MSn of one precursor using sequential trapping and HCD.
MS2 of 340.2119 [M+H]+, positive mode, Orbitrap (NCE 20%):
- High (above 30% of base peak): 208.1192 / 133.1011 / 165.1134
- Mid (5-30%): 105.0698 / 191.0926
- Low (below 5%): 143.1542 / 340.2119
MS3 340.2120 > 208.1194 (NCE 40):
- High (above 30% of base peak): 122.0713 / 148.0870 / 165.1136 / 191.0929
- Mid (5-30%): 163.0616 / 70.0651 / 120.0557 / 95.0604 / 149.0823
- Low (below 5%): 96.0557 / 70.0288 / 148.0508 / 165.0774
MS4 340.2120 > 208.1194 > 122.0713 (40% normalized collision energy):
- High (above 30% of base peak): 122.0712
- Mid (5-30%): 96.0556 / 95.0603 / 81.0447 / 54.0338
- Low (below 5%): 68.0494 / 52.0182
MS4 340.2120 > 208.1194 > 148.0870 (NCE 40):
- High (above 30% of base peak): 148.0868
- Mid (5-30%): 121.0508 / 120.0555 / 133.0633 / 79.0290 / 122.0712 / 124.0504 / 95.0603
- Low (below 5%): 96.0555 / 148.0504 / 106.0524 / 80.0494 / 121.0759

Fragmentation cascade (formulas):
C19H26N5O+ -(C10H12)-> C9H14N5O+ -(C3H6N2O)-> C6H8N3+
C19H26N5O+ -(C10H12)-> C9H14N5O+ -(CH4N2O)-> C8H10N3+
Q: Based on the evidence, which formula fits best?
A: C19H25N5O
Q: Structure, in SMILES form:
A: CCC(NC(=O)N1CCN(c2cccnn2)CC1)c1ccc(C)cc1
